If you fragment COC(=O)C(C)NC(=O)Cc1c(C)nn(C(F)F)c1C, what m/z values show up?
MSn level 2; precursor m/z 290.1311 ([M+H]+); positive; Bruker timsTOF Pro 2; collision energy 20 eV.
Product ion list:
290.131=744 (C12H18F2N3O3+)
270.125=132 (C12H17FN3O3+)
258.105=37 (C11H14F2N3O2+)
230.110=210 (C10H14F2N3O+)
187.069=557 (C8H9F2N2O+)
159.074=1000 (C7H9F2N2+)
104.071=370 (C4H10NO2+)
Ion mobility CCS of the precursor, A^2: 165.8
